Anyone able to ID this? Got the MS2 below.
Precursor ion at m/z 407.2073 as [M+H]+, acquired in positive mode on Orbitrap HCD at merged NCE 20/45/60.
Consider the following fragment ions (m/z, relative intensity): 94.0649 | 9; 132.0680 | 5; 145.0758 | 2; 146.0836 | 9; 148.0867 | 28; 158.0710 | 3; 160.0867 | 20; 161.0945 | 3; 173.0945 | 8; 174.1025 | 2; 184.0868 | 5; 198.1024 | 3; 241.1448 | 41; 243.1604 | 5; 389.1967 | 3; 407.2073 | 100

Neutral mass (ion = [M+H]+): 407.2073 - 1.0073 = 406.2000 Da.
5 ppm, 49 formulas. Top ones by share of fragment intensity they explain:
C21H28F2N4S -0.6 ppm, 98%
C23H26N4O3 -1.2 ppm, 100%
C16H26N10OS -2.8 ppm, 100%
Rather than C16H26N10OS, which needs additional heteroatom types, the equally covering C23H26N4O3 is selected (-1.2 ppm, RDBE 13).
Given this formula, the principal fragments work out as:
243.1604 C14H19N4+, loss of C9H8O3
241.1448 C14H17N4+, loss of C9H10O3
173.0945 C10H11N3+, loss of C13H16NO3
160.0867 C9H10N3+, loss of C14H17NO3
148.0867 C8H10N3+, loss of C15H17NO3
132.0680 C8H8N2+, loss of C15H19N2O3
94.0649 C6H8N+, loss of C17H19N3O3
Annotated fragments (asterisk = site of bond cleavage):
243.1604 *N1CC2CN(c3nc4ccccc4n3C)CC2C1
241.1448 *N1CC2CN(c3nc4ccccc4n3C)CC2C1
173.0945 *CN(C*)c1nc2ccccc2n1C
148.0867 *N(*)c1nc2ccccc2n1C
In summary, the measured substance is COc1ccccc1OCC(=O)N1CC2CN(c3nc4ccccc4n3C)CC2C1, of composition C23H26N4O3.
